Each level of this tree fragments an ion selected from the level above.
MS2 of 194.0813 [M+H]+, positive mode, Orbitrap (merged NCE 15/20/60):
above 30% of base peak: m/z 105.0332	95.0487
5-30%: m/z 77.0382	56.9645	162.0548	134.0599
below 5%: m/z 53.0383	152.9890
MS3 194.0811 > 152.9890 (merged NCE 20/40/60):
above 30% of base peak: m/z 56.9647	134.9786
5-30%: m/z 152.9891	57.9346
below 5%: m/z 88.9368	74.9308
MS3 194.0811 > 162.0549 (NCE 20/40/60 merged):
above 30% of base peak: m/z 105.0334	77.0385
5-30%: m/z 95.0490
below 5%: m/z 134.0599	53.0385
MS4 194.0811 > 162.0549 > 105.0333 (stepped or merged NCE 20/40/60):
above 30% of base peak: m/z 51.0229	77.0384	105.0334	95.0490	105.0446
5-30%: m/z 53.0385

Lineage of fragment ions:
C10H12NO3+ -(CH4O)-> C9H8NO2+ -(C2H3NO)-> C7H5O+
Identify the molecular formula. C10H11NO3. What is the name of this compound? N-Benzoyl-DL-alanine. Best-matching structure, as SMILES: CC(NC(=O)c1ccccc1)C(=O)O.
